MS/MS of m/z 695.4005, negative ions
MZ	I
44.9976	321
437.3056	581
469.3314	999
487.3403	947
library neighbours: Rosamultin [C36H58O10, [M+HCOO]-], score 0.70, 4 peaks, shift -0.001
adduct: [M+HCOO]-
formula: C36H58O10
fragments: 469.3314 C30H45O4-; 437.3056 C29H41O3-; 44.9976 CHO2-
class: Terpene glycosides
smiles: OC1C(OC(=O)C23CCC(C)C(C)(O)C2C2=CCC4C5(C)CCC(O)C(C)(CO)C5CCC4(C)C2(C)CC3)OC(CO)C(O)C1O
name: Pedunculoside
reported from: Ilex rotunda, Rubus ellipticus, Rubus crataegifolius, among others
instrument: Orbitrap ID-X
collision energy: 60% (normalized)
